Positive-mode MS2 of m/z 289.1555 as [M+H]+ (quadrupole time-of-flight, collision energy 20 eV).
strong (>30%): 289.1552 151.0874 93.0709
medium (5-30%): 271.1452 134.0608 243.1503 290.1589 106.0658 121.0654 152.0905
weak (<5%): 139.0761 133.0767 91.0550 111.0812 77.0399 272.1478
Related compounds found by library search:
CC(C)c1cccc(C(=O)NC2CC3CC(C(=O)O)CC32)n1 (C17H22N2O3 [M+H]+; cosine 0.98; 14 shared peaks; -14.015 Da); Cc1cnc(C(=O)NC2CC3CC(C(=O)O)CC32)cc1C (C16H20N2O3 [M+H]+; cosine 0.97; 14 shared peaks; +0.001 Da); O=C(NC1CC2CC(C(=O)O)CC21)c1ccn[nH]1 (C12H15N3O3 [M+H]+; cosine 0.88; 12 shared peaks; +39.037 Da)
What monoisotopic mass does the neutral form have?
288.1474
Which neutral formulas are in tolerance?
C16H20N2O3 (+2.9 ppm), C14H22F2N2S (+3.6 ppm), C10H22F2N2O5 (-5.0 ppm), C9H17FN8O2 (+8.2 ppm); 21 CHNOPSFCl formulas within 10 ppm
Candidate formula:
C16H20N2O3
Which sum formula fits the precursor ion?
C16H21N2O3+
Proposed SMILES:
O=C(O)C1CC2CC(NC(=O)c3cccc(CC)n3)C2C1
